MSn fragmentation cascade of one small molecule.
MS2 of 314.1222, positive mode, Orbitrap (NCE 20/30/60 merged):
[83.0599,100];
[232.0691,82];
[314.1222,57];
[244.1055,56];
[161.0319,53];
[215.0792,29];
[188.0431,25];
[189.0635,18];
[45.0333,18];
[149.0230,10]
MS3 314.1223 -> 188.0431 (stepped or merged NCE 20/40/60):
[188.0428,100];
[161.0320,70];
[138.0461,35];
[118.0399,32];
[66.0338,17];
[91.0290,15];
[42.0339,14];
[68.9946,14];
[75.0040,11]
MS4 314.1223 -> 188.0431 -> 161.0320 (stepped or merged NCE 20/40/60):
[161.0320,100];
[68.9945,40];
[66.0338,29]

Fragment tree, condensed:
C13H15F3N5O+ -(C6H10N2O)-> C7H5F3N3+ -(CHN)-> C6H4F3N2+
Q: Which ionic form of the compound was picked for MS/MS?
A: [M+H]+
Q: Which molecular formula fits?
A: C13H14F3N5O
Q: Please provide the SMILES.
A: FC(F)(F)c1cc(C(=O)NCCn2ccnc2C)nc(C)n1
